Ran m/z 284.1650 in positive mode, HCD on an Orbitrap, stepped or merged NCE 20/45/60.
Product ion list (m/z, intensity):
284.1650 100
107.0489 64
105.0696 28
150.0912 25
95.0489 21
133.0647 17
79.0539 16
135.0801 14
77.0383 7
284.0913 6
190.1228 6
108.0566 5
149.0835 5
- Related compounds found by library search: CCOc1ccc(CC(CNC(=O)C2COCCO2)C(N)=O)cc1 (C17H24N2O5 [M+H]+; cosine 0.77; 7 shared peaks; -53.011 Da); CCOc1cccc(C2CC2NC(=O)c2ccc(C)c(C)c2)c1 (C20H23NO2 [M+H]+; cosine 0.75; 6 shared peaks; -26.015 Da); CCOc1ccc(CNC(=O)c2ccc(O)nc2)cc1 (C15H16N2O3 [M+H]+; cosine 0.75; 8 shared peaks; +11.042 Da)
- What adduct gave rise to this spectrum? [M+H-H2O]+
- Which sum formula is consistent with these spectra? C18H23NO3
- Is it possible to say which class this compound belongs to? Benzenoids > Benzene and substituted derivatives > Phenylpropanes
- Name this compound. isoxsuprine
- Suggested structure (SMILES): CC(COc1ccccc1)NC(C)C(O)c1ccc(O)cc1
